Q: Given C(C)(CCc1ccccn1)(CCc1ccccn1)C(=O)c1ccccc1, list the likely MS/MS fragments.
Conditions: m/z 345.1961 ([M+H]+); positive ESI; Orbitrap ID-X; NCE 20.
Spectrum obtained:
#M/Z	Relative intensity	label
106.0651	69	C7H8N+
134.0966	2	C9H12N+
212.1074	3
222.1280	3	C16H16N+
234.1282	2	C17H16N+
240.1385	100	C16H18NO+
327.1858	4	C23H23N2+
345.1962	71	C23H25N2O+
